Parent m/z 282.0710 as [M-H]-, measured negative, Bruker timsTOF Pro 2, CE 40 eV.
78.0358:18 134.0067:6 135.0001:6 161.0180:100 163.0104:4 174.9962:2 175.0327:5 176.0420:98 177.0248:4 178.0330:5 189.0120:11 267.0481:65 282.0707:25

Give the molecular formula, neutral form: C15H13N3OS. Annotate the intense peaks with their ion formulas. 267.0481 C14H9N3OS-, 189.0120 C9H5N2OS-, 176.0420 C9H8N2S-, 161.0180 C8H5N2S-, 78.0358 C5H4N-. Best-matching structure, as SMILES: c1cc(CC)cc2sc(NC(=O)c3ccncc3)nc12. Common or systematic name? N-(6-ethyl-1,3-benzothiazol-2-yl)pyridine-4-carboxamide.
